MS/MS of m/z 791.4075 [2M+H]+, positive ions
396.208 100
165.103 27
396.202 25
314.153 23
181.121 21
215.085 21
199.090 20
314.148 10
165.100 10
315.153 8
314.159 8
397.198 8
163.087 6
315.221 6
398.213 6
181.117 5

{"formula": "C18H29N5O3S", "precursor_ion": "C36H59N10O6S2+", "smiles": "Cc1nn(CC(C)C)c(C)c1S(=O)(=O)NC1CCCOC1c1cnn(C)c1", "name": "3,5-dimethyl-N-[(2R,3S)-2-(1-methyl-1H-pyrazol-4-yl)oxan-3-yl]-1-(2-methylpropyl)-1H-pyrazole-4-sulfonamide", "instrument": "Bruker timsTOF Pro 2", "collision_energy": "40 eV", "ccs": "283.9"}
